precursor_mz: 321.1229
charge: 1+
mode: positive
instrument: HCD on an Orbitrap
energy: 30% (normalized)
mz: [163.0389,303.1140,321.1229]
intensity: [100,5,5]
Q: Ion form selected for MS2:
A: [M+H]+
Q: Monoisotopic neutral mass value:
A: 320.1161
Q: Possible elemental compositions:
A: C19H16N2O3 (-1.5 ppm), C11H18ClFN6O2 (-2.4 ppm), C14H16F4N2O2 (+2.6 ppm); 28 CHNOPSFCl formulas within 5 ppm
Q: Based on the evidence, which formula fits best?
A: C19H16N2O3
Q: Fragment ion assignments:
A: 303.1140 C19H15N2O2+; 163.0389 C9H7O3+
Q: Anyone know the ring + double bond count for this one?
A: 13
Q: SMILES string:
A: n1c(C)ccc2cccc(NC(=O)c3ccc4c(c3)OCCO4)c12
Q: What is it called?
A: N-(2-methylquinolin-8-yl)-2,3-dihydro-1,4-benzodioxine-6-carboxamide
